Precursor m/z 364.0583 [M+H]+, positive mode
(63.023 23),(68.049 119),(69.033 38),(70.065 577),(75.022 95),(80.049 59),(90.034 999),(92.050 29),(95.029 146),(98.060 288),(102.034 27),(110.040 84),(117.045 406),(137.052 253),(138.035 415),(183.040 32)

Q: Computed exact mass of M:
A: 363.0501
Q: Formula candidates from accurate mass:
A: C18H9F4NO3 (-2.3 ppm), C13H12F3N3O4S (+2.6 ppm), C9H19Cl2N5O4S (-6.8 ppm); 136 CHNOPSFCl formulas within 10 ppm
Q: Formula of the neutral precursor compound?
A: C13H12F3N3O4S
Q: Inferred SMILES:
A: CN1CCC(c2nc(-c3ccccc3OC(F)(F)F)no2)S1(=O)=O
Q: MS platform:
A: Bruker timsTOF Pro 2
Q: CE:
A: 60 eV
Q: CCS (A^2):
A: 167.8
